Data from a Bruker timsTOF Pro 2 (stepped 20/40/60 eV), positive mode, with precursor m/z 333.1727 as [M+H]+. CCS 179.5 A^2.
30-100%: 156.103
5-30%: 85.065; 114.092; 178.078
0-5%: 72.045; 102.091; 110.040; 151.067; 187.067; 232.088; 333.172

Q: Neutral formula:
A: C17H21FN4O2
Q: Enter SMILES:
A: CC(C)(C)C(=O)NCCC(=O)Nc1cc(F)ccc1-n1cccn1
